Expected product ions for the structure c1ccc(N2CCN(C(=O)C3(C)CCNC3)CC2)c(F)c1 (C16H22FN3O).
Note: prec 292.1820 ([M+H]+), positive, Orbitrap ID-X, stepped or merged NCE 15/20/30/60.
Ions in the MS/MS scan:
Dominant [> 30 %]: m/z 84.0805 / 292.1822
Intermediate [5–30 %]: m/z 42.0337 / 55.0540 / 67.0539 / 112.0755 / 138.0711 / 181.1136
Minor [≤ 5 %]: m/z 56.0492 / 57.0696 / 69.0570 / 82.0648
